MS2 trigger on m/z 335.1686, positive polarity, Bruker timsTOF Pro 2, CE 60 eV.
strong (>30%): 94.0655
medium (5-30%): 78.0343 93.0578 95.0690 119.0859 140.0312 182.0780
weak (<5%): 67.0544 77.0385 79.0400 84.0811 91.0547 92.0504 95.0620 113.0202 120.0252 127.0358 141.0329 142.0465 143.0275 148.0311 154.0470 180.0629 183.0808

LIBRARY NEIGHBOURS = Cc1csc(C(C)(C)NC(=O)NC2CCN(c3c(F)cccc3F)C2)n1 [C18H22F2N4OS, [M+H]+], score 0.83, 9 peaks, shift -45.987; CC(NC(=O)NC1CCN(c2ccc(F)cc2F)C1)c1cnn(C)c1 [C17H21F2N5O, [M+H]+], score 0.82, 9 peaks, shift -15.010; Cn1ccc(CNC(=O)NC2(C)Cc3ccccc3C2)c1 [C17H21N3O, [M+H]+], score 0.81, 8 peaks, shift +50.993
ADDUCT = [M+H]+
CANDIDATE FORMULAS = C17H20F2N4O (+2.4 ppm), C11H23ClN8O2 (-5.8 ppm), C12H23FN6O2S (+7.8 ppm), C16H22N4O4 (-8.3 ppm); 38 CHNOPSFCl formulas within 10 ppm
FORMULA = C17H20F2N4O
FRAGMENTS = 182.0780 C10H10F2N+, 180.0629 C10H8F2N+, 140.0312 C7H4F2N+, 94.0655 C6H8N+, 78.0343 C5H4N+
SMILES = Cn1ccc(CNC(=O)NC2CCN(c3ccc(F)cc3F)C2)c1
